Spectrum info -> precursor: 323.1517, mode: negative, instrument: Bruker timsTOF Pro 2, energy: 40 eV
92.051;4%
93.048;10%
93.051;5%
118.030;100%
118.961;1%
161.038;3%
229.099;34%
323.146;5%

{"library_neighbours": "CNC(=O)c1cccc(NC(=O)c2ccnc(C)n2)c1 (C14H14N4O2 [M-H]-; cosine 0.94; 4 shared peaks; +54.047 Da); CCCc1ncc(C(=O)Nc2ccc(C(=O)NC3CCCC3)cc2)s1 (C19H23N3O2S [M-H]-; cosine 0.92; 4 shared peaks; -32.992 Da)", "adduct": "[M-H]-", "neutral_mass": "324.1586", "candidate_formulas": "C18H20N4O2 (+1.1 ppm), C13H20F4N4O (+5.1 ppm), C11H25FN6S2 (+7.3 ppm), C16H19F3N4 (+8.6 ppm), C10H21FN6O5 (+10.0 ppm); 34 CHNOPSFCl formulas within 10 ppm", "formula": "C18H20N4O2", "fragments": "229.099 C13H13N2O2-, 118.030 C7H4NO-, 92.051 C6H6N-", "smiles": "Cc1nccc(C(=O)Nc2ccc(C(=O)NC3CCCC3)cc2)n1"}
